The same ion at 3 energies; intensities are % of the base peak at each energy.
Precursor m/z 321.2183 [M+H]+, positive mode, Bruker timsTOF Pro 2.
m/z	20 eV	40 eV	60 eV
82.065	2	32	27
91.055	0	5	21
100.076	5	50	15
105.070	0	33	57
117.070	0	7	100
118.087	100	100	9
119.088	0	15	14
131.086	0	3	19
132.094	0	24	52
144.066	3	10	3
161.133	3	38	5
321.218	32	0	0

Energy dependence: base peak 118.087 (C5H12NO2+) at low CE -> 117.070 (C9H9+) at high CE.
{"fragments": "161.133 C12H17+; 144.066 C6H10NO3+; 132.094 C10H12+; 131.086 C10H11+; 118.087 C5H12NO2+; 117.070 C9H9+; 100.076 C5H10NO+; 91.055 C7H7+", "formula": "C18H28N2O3", "smiles": "CCC(C)(C)c1ccc(CNC(=O)N2CC(O)CC2CO)cc1"}
